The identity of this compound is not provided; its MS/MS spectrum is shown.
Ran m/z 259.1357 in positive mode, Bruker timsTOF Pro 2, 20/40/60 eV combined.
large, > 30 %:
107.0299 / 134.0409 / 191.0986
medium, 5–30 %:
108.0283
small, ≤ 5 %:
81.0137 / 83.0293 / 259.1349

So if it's [M+H]+, the molecule itself is 259.1357 - 1.0073 = 258.1284 Da.
Only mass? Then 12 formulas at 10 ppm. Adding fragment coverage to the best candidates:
C14H15FN4 +1.4 ppm, 97%
C13H22O3S -2.1 ppm, 51%
C11H16F2N4O -3.1 ppm, 18%
C6H19FN6O2S +3.9 ppm, 82%
C9H18N6OS +8.3 ppm, 28%
In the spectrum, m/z 107.0299 is attributed to C7H4F+ from C14H15FN4, which C6H19FN6O2S cannot reproduce.
The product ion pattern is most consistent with C14H15FN4 (mass error +1.4 ppm, RDBE 9).
Assign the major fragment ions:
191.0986 C11H12FN2+, loss of C3H4N2
134.0409 C8H5FN+, loss of C6H11N3
107.0299 C7H4F+, loss of C7H12N4
Bond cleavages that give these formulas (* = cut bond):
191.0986 *CC(C)NCc1cc(C#N)ccc1F
134.0409 *Cc1cc(C#N)ccc1F
107.0299 *Cc1cc(*)ccc1F
Structure: C(#N)c1ccc(F)c(CNC(C)Cn2cccn2)c1 (C14H15FN4).
